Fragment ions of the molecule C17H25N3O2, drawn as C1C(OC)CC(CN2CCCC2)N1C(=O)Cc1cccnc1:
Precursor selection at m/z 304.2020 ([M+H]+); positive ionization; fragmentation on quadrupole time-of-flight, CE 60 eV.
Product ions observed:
  65.039(8.0) C5H5+
  67.042(5.3) C4H5N+
  80.050(12.7) C5H6N+
  82.066(70.1) C5H8N+
  92.050(100.0) C6H6N+
  106.065(8.3) C7H8N+
  114.092(14.0) C6H12NO+
  120.045(29.1) C7H6NO+
